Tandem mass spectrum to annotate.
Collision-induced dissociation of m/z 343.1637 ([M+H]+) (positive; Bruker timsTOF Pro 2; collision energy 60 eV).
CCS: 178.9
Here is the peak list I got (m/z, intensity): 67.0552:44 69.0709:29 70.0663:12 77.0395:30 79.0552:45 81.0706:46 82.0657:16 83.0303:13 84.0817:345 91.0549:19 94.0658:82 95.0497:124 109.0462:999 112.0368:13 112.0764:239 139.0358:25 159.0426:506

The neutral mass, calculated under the [M+H]+ assumption, is 343.1637 - 1.0073 = 342.1564 Da.
Within 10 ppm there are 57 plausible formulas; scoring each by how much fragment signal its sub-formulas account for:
C12H19FN8O3 0.0 ppm, 100%
C13H23N6O3P -1.5 ppm, 100%
C17H21F3N2O2 +2.7 ppm, 100%
Fragment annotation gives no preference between C17H21F3N2O2 and C12H19FN8O3; C17H21F3N2O2 is the formula (+2.7 ppm, RDBE 7).
Peak-by-peak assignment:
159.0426 C8H6F3+, loss of C9H16N2O2
112.0764 C6H10NO+, loss of C11H12F3NO
95.0497 C6H7O+, loss of C11H15F3N2O
84.0817 C5H10N+, loss of C12H12F3NO2
81.0706 C6H9+, loss of C11H13F3N2O2
67.0552 C5H7+, loss of C12H15F3N2O2
For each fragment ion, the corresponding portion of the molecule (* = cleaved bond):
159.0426 *C(c1ccccc1)C(F)(F)F
112.0764 *C1CCCCC(=O)N1
Compound: CN(C(=O)CC1CCCCC(=O)N1)C(c1ccccc1)C(F)(F)F; Formula: C17H21F3N2O2
